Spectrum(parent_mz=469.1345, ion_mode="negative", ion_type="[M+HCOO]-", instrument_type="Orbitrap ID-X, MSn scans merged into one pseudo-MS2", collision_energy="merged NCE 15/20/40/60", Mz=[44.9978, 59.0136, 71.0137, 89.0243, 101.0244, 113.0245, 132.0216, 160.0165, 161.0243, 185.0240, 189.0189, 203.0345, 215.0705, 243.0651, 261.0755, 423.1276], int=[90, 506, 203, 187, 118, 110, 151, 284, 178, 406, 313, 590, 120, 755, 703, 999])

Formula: C20H24O10
Which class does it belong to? Furanocoumarins
Candidate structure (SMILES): CC(C)(O)C1Oc2cc3oc(=O)ccc3cc2C1OC1OC(CO)C(O)C(O)C1O
